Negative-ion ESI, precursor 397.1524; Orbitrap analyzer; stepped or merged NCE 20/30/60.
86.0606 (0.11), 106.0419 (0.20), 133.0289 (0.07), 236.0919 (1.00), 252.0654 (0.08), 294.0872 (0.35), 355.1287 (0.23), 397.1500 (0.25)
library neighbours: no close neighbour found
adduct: [M-H]-
formula: C20H22N4O5
fragments: 294.0872 C16H12N3O3-, 236.0919 C12H14NO4-, 86.0606 C4H8NO-
class: Depsides and depsidones
smiles: CN(C)C(=O)COC(=O)Cc1ccc(OC(=O)c2ccc(N=C(N)N)cc2)cc1
name: Camostat Mesilate
